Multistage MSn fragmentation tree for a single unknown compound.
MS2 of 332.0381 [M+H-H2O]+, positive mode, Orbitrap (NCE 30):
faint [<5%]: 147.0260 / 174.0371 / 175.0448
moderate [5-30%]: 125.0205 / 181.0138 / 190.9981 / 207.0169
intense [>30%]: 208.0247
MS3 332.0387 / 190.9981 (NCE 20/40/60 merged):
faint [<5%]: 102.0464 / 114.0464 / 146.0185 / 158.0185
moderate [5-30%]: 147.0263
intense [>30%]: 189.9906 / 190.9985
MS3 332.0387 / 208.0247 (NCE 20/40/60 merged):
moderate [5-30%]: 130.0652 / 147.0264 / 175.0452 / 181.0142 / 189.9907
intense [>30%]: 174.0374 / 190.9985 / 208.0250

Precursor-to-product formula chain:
C14H13F3NOS2+, minus C4H6F3NO gives C10H7S2+
C14H13F3NOS2+, minus C4H3F3O gives C10H10NS2+
What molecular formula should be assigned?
C14H14F3NO2S2
What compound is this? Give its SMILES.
O=C(CCC(F)(F)F)NCC(O)c1ccc(-c2ccsc2)s1
